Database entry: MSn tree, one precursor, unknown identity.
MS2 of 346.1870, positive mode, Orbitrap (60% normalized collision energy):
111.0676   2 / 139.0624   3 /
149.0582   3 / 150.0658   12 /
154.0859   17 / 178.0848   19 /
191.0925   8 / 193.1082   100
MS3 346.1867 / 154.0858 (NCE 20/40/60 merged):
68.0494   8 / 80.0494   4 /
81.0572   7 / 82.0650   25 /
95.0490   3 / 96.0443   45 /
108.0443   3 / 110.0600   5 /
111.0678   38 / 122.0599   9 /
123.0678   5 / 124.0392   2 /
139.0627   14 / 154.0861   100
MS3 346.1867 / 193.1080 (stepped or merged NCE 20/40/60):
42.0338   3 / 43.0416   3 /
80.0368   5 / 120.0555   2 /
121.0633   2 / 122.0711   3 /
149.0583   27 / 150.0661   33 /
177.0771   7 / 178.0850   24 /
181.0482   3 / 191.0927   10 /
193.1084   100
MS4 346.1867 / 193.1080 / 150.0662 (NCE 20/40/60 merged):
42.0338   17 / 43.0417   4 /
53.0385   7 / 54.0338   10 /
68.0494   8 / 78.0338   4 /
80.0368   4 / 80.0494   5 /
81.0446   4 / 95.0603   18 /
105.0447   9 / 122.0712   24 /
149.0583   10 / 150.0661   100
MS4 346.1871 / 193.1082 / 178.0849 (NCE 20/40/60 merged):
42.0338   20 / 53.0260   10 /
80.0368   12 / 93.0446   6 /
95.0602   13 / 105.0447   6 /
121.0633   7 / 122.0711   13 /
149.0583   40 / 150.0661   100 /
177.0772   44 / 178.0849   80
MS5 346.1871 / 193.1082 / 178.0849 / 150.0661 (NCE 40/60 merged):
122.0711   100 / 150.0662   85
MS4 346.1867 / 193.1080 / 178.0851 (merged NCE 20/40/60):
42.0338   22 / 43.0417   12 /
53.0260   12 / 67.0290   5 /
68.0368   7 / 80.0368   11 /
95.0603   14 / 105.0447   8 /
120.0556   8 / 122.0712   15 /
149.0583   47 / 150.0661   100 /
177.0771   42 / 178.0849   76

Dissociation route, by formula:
C17H24N5O3+, minus C9H12N4O gives C8H12NO2+
C17H24N5O3+, minus C8H11NO2 gives C9H13N4O+, minus C2H5N gives C7H8N3O+
C17H24N5O3+, minus C8H11NO2 gives C9H13N4O+, minus CH3 gives C8H10N4O+, minus CH2N gives C7H8N3O+
ADDUCT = [M+H]+
FORMULA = C17H23N5O3
SMILES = N(C(=O)Nc1c(C)nc(N(C)C)nc1C)c1cc(OC)cc(OC)c1
